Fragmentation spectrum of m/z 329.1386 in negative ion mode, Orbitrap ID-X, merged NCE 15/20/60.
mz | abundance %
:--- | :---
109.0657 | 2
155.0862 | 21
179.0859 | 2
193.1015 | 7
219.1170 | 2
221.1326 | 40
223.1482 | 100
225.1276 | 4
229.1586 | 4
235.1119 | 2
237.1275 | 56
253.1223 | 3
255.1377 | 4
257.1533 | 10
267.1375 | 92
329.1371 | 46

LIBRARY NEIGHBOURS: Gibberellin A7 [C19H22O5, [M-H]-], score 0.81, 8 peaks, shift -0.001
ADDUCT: [M-H]-
NEUTRAL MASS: 330.1467
FORMULA: C19H22O5
FRAGMENTS: 267.1375 C18H19O2-, 257.1533 C17H21O2-, 255.1377 C17H19O2-, 237.1275 C17H17O-, 223.1482 C17H19-, 221.1326 C17H17-, 193.1015 C15H13-, 155.0862 C12H11-
NP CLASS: Terpenoids / Diterpenoids
SMILES: C=C1CC23CC1CCC2C1=CC2OC(=O)C(C)(C2O)C1C3C(=O)O
NAME: 13-Deoxy-Isogibberellic acid
REPORTED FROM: Spinacia oleracea
